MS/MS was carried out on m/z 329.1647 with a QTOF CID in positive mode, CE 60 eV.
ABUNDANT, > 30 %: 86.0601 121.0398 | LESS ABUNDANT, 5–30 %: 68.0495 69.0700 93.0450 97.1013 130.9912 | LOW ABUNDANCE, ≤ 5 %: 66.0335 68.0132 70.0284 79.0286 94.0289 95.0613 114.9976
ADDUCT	[M+H]+
FORMULA	C14H24N4O3S
SMILES	CN(C(=O)CCn1cc(S(N)(=O)=O)cn1)C1CCCCCC1
